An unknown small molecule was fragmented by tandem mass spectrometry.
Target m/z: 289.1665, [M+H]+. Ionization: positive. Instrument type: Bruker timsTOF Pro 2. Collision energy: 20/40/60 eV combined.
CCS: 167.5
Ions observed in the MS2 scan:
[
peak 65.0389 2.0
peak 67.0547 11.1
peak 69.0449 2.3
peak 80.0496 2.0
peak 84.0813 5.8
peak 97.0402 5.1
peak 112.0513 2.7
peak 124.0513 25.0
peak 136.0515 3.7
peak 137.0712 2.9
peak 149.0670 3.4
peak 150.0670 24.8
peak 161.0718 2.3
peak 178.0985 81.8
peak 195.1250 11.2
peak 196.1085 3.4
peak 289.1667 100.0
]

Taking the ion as [M+H]+, the neutral mass is 289.1665 - 1.0073 = 288.1592 Da.
Elemental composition C15H20N4O2 (+2.1 ppm, RDBE 8), picked from 15 formulas within 10 ppm.
Explained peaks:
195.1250 C9H15N4O+, loss of C6H6O
178.0985 C9H12N3O+, loss of C6H9NO
150.0670 C7H8N3O+, loss of C8H13NO
136.0515 C6H6N3O+, loss of C9H15NO
124.0513 C5H6N3O+, loss of C10H15NO
97.0402 C4H5N2O+, loss of C11H16N2O
84.0813 C5H10N+, loss of C10H11N3O2; tetrahydropyridinium (piperidine type)
67.0547 C5H7+, loss of C10H14N4O2
Product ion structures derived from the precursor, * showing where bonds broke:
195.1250 *NC1CCCN(c2ncc[nH]c2=O)C1
178.0985 *C1CCCN(c2ncc[nH]c2=O)C1
97.0402 *c1ncc[nH]c1=O
84.0813 *C1CCCN(*)C1
Hence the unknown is O=C(NC1CCCN(c2ncc[nH]c2=O)C1)C1CC=CC1, corresponding to C15H20N4O2.
